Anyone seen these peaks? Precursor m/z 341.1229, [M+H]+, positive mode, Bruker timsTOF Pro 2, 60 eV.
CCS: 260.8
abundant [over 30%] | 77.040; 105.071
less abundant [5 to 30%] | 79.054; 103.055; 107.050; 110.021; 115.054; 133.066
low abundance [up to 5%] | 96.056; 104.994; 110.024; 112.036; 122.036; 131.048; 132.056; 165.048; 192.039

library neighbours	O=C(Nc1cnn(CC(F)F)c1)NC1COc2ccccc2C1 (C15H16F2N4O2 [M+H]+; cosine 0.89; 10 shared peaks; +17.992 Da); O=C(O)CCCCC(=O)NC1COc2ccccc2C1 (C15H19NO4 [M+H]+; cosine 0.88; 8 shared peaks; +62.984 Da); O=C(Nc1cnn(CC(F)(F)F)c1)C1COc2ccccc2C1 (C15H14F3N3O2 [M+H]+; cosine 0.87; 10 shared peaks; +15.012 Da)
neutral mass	340.1147
formula	C15H15F3N4O2
precursor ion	C15H16F3N4O2+
name	1-(3,4-dihydro-2H-1-benzopyran-3-yl)-3-[1-(2,2,2-trifluoroethyl)-1H-pyrazol-4-yl]urea
smiles	O=C(Nc1cnn(CC(F)(F)F)c1)NC1COc2ccccc2C1
